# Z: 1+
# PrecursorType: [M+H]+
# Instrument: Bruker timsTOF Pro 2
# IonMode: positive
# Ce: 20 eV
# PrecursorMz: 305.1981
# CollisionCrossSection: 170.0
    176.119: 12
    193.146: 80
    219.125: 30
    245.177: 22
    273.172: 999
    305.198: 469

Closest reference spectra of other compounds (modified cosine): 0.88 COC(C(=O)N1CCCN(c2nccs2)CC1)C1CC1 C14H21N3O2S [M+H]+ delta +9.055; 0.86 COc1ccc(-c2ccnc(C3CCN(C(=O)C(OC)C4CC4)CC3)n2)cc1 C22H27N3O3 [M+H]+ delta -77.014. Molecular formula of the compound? C16H24N4O2. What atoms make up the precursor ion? C16H25N4O2+. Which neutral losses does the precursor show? CH4O (methanol) to 273.172. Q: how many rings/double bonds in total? 7. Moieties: amide, methoxy, piperidine. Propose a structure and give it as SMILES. C1CCN(C(=O)C(OC)C2CC2)CC1c1nnc2n1CCC2.
